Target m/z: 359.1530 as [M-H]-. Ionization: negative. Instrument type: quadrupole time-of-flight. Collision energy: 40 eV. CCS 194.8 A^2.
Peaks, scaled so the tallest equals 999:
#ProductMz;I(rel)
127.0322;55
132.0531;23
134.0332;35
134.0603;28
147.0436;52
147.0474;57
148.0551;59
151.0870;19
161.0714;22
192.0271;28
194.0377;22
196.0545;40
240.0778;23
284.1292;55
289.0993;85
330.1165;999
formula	C18H24N4O2S
smiles	CCNc1nc(C(=O)N2CCN(c3ccccc3OCC)CC2)cs1
